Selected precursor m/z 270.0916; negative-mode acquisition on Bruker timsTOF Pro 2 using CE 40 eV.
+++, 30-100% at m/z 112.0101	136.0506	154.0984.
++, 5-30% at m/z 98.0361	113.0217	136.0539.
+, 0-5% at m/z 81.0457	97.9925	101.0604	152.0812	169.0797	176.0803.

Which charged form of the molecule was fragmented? [M-H]-. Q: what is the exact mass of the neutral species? 271.0991. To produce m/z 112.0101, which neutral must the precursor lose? C7H12NO3. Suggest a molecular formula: C11H17N3O3S. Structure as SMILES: c1(C)csc(NC(=O)CNC(CCC)C(=O)O)n1.
